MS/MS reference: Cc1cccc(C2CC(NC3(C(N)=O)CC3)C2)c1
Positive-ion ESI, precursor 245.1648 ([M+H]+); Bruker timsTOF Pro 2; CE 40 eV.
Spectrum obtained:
91.054,"258" C7H7+;103.054,"78" C8H7+;105.070,"999" C8H9+;115.054,"262" C9H7+;117.070,"305" C9H9+;127.054,"63" C10H7+;128.062,"159" C10H8+;129.070,"289" C10H9+;130.078,"687" C10H10+;143.087,"152" C11H11+;145.102,"402" C11H13+;158.096,"99" C11H12N+
CCS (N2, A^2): 161.1
